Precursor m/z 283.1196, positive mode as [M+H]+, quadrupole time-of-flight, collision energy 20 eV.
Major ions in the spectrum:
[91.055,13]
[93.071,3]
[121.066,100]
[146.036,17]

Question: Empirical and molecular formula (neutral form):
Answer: C15H14N4O2
Question: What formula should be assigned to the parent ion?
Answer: C15H15N4O2+
Question: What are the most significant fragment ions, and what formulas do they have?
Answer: 146.036 C7H4N3O+, 121.066 C8H9O+, 91.055 C7H7+
Question: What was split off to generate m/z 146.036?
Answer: C8H11NO
Question: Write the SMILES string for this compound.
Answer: n12cccnc1c(C(=O)NCc1ccccc1OC)cn2
Question: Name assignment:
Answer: N-[(2-methoxyphenyl)methyl]pyrazolo[1,5-a]pyrimidine-3-carboxamide
